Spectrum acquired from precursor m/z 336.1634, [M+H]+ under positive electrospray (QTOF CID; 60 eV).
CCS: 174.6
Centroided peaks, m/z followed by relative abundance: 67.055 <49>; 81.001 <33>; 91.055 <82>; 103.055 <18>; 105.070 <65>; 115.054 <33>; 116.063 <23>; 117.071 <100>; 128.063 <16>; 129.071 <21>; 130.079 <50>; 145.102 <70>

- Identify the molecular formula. C18H25NO3S
- Can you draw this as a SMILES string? CC1(NC(=O)CC2(CS(C)(=O)=O)CC2)CCc2ccccc2C1
- Identified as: 2-[1-(methanesulfonylmethyl)cyclopropyl]-N-(2-methyl-1,2,3,4-tetrahydronaphthalen-2-yl)acetamide
